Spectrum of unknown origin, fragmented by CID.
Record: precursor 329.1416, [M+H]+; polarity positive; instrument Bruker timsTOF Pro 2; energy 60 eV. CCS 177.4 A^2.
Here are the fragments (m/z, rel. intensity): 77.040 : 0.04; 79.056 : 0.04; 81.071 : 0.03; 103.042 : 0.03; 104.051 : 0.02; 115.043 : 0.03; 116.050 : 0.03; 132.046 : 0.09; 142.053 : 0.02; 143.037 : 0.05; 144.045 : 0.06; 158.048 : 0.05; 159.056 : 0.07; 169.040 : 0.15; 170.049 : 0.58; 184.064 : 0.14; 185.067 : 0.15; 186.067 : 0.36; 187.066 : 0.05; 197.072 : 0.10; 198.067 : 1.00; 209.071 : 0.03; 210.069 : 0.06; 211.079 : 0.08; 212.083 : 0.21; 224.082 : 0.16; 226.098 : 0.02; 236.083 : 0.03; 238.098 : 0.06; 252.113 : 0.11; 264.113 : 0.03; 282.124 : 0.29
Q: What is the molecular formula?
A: C17H17FN4O2
Q: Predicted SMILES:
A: NC(=O)C(F)C1CCN(c2ncnc3c2oc2ccccc23)CC1
